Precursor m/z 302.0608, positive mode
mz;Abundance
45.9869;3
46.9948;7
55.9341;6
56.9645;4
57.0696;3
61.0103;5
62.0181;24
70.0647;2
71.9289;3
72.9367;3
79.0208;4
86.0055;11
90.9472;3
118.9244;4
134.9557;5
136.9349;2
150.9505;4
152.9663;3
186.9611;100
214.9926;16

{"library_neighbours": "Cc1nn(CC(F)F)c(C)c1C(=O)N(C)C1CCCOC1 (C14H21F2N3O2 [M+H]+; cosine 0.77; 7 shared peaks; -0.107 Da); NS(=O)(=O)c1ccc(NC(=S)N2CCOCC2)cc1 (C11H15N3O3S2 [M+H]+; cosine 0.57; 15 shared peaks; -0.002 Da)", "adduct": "[M+H]+", "formula": "C13H16ClNO3S", "fragments": "214.9926 C9H8ClO2S+, 186.9611 C7H4ClO2S+, 86.0055 C3H4NS+", "rdbe": "6", "groups": "phenol, benzene ring, morpholine, aryl chloride", "smiles": "CCOc1cc(C(=S)N2CCOCC2)cc(Cl)c1O", "name": "2-chloro-6-ethoxy-4-(4-morpholinylcarbothioyl)phenol", "instrument": "Orbitrap ID-X", "collision_energy": "NCE 60"}
